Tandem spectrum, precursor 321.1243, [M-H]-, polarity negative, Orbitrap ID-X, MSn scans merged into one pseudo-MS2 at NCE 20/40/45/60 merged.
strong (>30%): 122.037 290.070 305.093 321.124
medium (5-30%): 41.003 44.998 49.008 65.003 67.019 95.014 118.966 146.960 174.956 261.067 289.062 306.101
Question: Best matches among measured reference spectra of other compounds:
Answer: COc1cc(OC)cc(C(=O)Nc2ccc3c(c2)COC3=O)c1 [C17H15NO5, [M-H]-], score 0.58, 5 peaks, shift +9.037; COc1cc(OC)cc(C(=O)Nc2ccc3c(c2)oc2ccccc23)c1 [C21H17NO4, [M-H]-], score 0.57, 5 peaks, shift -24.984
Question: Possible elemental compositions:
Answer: C19H18N2O3 (-0.5 ppm), C10H20FN6O3P (-0.9 ppm), C8H21ClF2N6O3 (-5.0 ppm); 25 CHNOPSFCl formulas within 5 ppm
Question: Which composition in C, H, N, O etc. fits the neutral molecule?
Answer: C19H18N2O3
Question: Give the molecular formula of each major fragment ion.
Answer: 306.101 C18H14N2O3-, 305.093 C18H13N2O3-, 290.070 C17H10N2O3-, 261.067 C16H9N2O2-, 122.037 C7H6O2-
Question: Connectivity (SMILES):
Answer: COc1cc(OC)cc(C(=O)Nc2cccc3nc(C)ccc23)c1
